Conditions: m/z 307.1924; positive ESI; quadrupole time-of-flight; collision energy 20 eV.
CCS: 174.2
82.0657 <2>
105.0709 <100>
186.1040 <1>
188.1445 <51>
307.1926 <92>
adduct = [M+H]+
formula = C19H22N4
fragments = 188.1445 C13H18N+; 105.0709 C8H9+
smiles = N(c1ccc(C#N)cn1)C1CCN(Cc2ccccc2C)CC1
